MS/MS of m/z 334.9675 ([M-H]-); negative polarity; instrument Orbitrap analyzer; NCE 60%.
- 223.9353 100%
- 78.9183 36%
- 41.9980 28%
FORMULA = C13H9BrN2O4
DIAGNOSTIC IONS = 78.9183 = bromide; 41.9980 = cyanate
SMILES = O=C1CCC(N2C(=O)c3ccc(Br)cc3C2=O)C(=O)N1
